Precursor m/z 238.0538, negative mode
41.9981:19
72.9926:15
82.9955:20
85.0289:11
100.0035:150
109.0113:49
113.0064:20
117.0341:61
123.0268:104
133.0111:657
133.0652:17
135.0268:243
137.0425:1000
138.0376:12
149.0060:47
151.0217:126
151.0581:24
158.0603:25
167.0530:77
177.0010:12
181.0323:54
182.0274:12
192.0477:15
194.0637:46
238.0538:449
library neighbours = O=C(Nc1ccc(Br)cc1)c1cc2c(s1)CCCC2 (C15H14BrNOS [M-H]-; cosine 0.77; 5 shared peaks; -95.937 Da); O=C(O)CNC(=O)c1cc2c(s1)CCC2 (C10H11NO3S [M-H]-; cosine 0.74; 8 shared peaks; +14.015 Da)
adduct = [M-H]-
formula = C11H13NO3S
precursor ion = C11H12NO3S-
fragments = 167.0530 C9H11OS-; 151.0217 C8H7OS-; 137.0425 C8H9S-; 135.0268 C8H7S-; 133.0111 C8H5S-; 123.0268 C7H7S-; 109.0113 C6H5S-; 100.0035 C3H2NO3-
smiles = O=C(O)CNC(=O)c1cc2c(s1)CCCC2
instrument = Orbitrap ID-X
collision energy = 30% (normalized)
